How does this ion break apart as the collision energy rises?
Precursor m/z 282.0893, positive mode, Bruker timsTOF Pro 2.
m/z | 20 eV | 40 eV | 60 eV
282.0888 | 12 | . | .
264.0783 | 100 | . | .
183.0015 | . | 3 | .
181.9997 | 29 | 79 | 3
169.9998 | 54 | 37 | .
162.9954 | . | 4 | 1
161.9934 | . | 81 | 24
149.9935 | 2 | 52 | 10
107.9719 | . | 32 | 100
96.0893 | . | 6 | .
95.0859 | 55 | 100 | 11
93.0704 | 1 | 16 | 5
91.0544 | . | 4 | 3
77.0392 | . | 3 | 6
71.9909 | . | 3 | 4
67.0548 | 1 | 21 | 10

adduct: [M+H]+
fragments: 264.0783 C10H13F3N3S+; 181.9997 C4H3F3N3S+; 169.9998 C3H3F3N3S+; 161.9934 C4H2F2N3S+; 149.9935 C3H2F2N3S+; 95.0859 C7H11+; 93.0704 C7H9+; 67.0548 C5H7+
formula: C10H14F3N3OS
smiles: OC1CCCCC1CNc1nc(C(F)(F)F)ns1
